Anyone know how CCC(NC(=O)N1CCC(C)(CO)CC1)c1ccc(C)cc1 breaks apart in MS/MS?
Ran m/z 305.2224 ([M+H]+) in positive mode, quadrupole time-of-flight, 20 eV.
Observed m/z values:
(130.1233, 100) (133.1018, 78) (305.2231, 67) (173.1294, 61) (156.1026, 34) (105.0702, 22)
(112.1124, 4)
Ion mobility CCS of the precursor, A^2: 179.4
